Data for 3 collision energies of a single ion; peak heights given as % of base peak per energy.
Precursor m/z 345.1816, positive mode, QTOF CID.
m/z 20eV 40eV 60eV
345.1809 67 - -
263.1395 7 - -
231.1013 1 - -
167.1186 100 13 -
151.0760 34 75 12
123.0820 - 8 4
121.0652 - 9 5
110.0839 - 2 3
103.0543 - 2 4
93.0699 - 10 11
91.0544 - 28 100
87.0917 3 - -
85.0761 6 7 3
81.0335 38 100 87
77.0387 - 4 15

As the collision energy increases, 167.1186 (C9H15N2O+) gives way to 91.0544 (C7H7+) as the dominant ion.
Question: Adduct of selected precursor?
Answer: [M+H]+
Question: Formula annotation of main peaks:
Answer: 167.1186 C9H15N2O+, 151.0760 C9H11O2+, 93.0699 C7H9+, 91.0544 C7H7+, 81.0335 C5H5O+, 77.0387 C6H5+
Question: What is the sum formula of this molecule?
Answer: C19H24N2O4
Question: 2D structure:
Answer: C(c1ccco1)N1CCN(C(=O)Cc2c(OC)cccc2OC)CC1
